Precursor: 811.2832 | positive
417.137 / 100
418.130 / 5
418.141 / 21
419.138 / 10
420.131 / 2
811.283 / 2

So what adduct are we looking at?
[2M+Na]+
Composition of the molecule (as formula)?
C21H22N4O2S
Identify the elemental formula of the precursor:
C42H44N8NaO4S2+
Double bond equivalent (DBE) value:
13
MS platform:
Bruker timsTOF Pro 2
Which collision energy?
20 eV
Collision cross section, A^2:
272.5
